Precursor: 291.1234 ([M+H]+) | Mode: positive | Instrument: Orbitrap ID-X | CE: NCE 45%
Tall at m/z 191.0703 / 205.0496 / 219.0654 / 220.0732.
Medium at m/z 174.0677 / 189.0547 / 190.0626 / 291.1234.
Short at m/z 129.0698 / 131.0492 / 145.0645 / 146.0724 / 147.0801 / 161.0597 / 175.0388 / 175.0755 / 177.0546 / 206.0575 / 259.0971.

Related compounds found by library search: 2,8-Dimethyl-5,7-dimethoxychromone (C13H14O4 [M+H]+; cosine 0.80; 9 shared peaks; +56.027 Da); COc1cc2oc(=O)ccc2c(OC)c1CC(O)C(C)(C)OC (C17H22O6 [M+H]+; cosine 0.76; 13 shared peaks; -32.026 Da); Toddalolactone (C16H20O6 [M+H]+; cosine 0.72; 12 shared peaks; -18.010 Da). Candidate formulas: C8H20ClFN4O4 (+1.4 ppm), C17H14N4O (-2.2 ppm), C16H18O5 (+2.4 ppm), C9H16ClFN8 (-3.2 ppm); 16 CHNOPSFCl formulas within 5 ppm. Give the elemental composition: C16H18O5. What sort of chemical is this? Phenylpropanoids and polyketides > Coumarins and derivatives. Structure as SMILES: C=C(C)C(O)Cc1c(OC)cc2oc(=O)ccc2c1OC. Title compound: (-)-Toddanol.
